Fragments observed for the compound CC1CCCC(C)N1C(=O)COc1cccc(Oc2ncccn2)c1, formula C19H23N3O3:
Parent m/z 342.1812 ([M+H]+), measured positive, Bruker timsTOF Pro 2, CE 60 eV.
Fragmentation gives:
<mz>98.097 112.113 70.065 77.039 130.066 84.081 146.061 104.050 118.065 158.060 79.054 95.086 105.034 201.066 173.072 126.128 81.070 112.076 140.107 117.058</mz>
<intensity>100 76 76 55 44 42 36 32 23 22 17 15 14 14 13 13 12 11 11 11</intensity>
<ion>"C6H12N+" "C7H14N+" "C4H8N+" "C6H5+" "C9H8N+" "C5H10N+" "C9H8NO+" "C7H6N+" "C8H8N+" "C10H8NO+" "C6H7+" "C7H11+" "C7H5O+" "C11H9N2O2+" "C10H9N2O+" "C8H16N+" "C6H9+" "C6H10NO+" "C8H14NO+" "C8H7N+"</ion>
Ion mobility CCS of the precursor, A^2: 176.5
